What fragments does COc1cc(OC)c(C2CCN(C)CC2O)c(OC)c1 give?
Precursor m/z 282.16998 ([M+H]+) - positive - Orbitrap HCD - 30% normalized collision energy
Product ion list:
- major (> 30 %): 70.06484 [C4H8N+]
- moderate (5–30 %): 282.17037 [C15H24NO4+],44.04935 [C2H6N+],264.15956 [C15H22NO3+],221.11728 [C13H17O3+],140.07007,181.08567 [C10H13O3+]
- minor (≤ 5 %): 250.14378 [C14H20NO3+],114.09111 [C6H12NO+],42.03372 [C2H4N+],87.04353
